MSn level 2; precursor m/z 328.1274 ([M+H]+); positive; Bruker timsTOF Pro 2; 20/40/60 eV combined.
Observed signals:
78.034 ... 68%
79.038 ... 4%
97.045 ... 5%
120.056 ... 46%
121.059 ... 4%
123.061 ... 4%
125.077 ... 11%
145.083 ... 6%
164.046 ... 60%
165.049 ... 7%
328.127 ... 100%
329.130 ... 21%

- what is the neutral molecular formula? C15H16F3N3O2
- Can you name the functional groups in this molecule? pyridine, trifluoromethyl
- In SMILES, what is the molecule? FC(F)(F)C1CCC(Cn2c(-c3ccccn3)noc2=O)CC1
